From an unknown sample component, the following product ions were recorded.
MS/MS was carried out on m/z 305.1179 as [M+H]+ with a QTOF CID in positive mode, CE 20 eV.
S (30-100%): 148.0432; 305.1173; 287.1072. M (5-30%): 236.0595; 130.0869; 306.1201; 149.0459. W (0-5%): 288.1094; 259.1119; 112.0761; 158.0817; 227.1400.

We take [M+H]+, so the intact neutral weighs 305.1179 - 1.0073 = 304.1106 Da.
Accurate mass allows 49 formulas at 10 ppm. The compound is C12H20N2O5S (+4.4 ppm, 4 rings plus double bonds).
Fragments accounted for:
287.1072 C12H19N2O4S+, loss of water (H2O)
259.1119 C11H19N2O3S+, loss of formic acid (or H2O + CO) (CH2O2)
148.0432 C5H10NO2S+, loss of C7H11NO3
130.0869 C6H12NO2+, loss of C6H9NO3S
112.0761 C6H10NO+, loss of C6H11NO4S
Fragments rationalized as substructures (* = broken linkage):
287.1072 *C(=O)C1CCCN(C(=O)C2CCCN2S(C)(=O)=O)C1
259.1119 *C1CCCN(C(=O)C2CCCN2S(C)(=O)=O)C1
148.0432 *C1CCCN1S(C)(=O)=O
130.0869 *N1CCCC(C(=O)O)C1
Result: 1-(1-methanesulfonylpyrrolidine-2-carbonyl)piperidine-3-carboxylic acid | C12H20N2O5S | CS(=O)(=O)N1CCCC1C(=O)N1CCCC(C(=O)O)C1
